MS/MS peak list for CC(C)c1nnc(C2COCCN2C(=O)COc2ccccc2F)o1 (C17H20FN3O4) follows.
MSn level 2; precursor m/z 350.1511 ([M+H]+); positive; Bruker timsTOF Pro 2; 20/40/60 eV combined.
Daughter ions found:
# 30-100%
97.0455 [C6H6F+], 125.0403 [C7H6FO+], 127.0634 [C6H9NO2+], 237.1038, 238.0879 [C12H13FNO3+], 350.1518 [C17H21FN3O4+]
# 5-30%
77.0395, 86.0607 [C4H8NO+], 95.0298 [C6H4F+], 98.0607 [C5H8NO+], 113.0715 [C5H9N2O+]
# 0-5%
70.0295 [C3H4NO+], 85.0530 [C4H7NO+], 99.0682 [C5H9NO+], 210.0931 [C11H13FNO2+], 265.0992
Collision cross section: 176.7
